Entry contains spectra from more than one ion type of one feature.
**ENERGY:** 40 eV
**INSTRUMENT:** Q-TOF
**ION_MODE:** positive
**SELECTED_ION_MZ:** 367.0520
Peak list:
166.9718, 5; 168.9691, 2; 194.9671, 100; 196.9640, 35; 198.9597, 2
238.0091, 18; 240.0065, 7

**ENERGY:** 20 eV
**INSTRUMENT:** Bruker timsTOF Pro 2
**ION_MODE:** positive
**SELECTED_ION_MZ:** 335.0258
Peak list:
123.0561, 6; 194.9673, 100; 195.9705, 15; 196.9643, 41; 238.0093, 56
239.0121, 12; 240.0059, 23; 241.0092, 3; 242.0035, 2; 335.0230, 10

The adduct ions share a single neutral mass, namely 366.0447 from 367.0520 as [M+H]+, 366.0447 from 335.0258 as [M+H-CH3OH]+.
1. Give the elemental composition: C16H15ClN2O4S
2. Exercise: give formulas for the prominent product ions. from the [M+H]+ precursor, 238.0091 C11H9ClNOS+, 194.9671 C9H4ClOS+, 166.9718 C8H4ClS+
3. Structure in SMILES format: COC(=O)CC1C(=O)NCCN1C(=O)c1sc2ccccc2c1Cl
